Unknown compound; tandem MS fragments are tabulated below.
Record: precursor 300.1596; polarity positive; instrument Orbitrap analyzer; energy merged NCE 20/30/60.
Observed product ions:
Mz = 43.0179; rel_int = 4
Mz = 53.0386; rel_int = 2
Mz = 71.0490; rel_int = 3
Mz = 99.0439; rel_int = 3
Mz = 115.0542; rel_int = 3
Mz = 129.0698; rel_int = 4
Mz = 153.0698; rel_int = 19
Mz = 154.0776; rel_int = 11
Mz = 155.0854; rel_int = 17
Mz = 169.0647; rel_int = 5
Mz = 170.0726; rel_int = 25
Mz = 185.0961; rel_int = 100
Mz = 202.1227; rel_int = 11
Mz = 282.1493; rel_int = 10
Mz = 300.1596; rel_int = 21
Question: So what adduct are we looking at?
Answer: [M+H]+
Question: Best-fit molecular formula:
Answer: C18H21NO3
Question: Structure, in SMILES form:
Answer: c1cc2ccccc2c(CCNC(=O)C2CC(O)C2)c1OC
